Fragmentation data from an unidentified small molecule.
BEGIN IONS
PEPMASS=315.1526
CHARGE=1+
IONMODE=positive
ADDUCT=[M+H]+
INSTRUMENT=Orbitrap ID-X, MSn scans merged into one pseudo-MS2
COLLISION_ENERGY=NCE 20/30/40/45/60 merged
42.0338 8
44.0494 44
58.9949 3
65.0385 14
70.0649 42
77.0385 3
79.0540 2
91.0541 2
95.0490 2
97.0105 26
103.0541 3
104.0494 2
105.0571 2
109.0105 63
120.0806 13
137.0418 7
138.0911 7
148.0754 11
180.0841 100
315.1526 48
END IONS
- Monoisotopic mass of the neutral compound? 314.1453
- Report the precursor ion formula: C18H23N2OS+
- Formula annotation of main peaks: 180.0841 C10H14NS+, 109.0105 C6H5S+, 97.0105 C5H5S+, 70.0649 C4H8N+, 44.0494 C2H6N+
- Propose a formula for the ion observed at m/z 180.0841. C10H14NS+
- Assign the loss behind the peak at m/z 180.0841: C8H9NO
- Are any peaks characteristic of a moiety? 77.0385 = phenyl
- Give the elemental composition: C18H22N2OS
- Degrees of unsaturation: 9
- Which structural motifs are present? amide; tertiary amine; benzene ring; piperidine; thiophene
- What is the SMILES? Cc1ccccc1NC(=O)CN1CCC(c2cccs2)CC1
